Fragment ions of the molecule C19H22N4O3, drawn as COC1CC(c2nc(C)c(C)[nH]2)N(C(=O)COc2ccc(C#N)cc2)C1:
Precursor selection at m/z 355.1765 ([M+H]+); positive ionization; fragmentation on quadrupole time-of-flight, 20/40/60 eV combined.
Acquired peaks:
abundant (> 30 %): 147.092; 355.177
less abundant (5–30 %): 123.092; 323.150
low abundance (≤ 5 %): 102.034; 132.069
